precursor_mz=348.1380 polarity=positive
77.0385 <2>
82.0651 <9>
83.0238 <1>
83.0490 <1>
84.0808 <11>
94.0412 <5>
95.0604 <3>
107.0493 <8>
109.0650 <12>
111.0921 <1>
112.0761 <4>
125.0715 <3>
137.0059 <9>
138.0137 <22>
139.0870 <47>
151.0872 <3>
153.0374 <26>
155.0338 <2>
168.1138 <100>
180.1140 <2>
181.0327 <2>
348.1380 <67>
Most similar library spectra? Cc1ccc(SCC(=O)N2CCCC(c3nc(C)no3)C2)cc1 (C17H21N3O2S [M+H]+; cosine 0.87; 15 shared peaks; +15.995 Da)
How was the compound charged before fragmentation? [M+H]+
Anyone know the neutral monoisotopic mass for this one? 347.1304
Predicted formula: C17H21N3O3S
Molecular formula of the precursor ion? C17H22N3O3S+
Fragment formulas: 168.1138 C8H14N3O+, 153.0374 C8H9OS+, 139.0870 C7H11N2O+, 109.0650 C7H9O+, 84.0808 C5H10N+
SMILES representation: COc1cccc(SCC(=O)N2CCCC(c3nc(C)no3)C2)c1
Instrument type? Bruker timsTOF Pro 2
CE: 20/40/60 eV combined
Collision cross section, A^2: 172.4
